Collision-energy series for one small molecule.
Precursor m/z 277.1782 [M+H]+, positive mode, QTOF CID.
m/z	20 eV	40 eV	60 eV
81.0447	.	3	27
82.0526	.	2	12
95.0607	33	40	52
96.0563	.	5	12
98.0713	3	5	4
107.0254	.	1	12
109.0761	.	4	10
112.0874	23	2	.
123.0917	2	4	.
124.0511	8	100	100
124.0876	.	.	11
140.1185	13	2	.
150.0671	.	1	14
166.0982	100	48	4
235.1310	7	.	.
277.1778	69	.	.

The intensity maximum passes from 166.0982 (C8H12N3O+) at low energy to 124.0511 (C5H6N3O+) at high energy.
Determine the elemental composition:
C13H20N6O
Title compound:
3-[1-methyl-3-(propan-2-yl)-1H-pyrazol-4-yl]-1-[2-(1H-pyrazol-4-yl)ethyl]urea
Canonical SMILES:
CC(C)c1nn(C)cc1NC(=O)NCCc1cn[nH]c1
